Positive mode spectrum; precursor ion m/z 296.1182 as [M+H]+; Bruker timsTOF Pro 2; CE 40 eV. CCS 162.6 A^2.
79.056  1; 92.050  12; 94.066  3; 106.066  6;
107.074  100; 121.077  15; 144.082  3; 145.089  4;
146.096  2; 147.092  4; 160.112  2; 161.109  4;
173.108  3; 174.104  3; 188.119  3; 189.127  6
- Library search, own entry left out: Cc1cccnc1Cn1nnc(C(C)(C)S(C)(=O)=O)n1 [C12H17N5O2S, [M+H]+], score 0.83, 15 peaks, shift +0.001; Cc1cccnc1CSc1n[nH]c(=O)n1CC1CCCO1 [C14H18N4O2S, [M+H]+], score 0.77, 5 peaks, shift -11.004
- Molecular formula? C12H17N5O2S
- Peak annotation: 107.074 C7H9N+; 106.066 C7H8N+; 92.050 C6H6N+
- Detected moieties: sulfone, pyridine
- Putative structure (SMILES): Cc1ccnc(Cn2nnc(C(C)(C)S(C)(=O)=O)n2)c1
- Name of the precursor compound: 2-{[5-(2-methanesulfonylpropan-2-yl)-2H-1,2,3,4-tetrazol-2-yl]methyl}-4-methylpyridine
